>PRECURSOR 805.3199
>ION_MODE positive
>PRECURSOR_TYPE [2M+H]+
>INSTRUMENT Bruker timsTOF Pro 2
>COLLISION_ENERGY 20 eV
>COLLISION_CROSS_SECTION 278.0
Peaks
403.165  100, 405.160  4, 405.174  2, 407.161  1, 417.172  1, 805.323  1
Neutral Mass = 402.1571
Formula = C19H23ClN6O2
Rdbe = 11
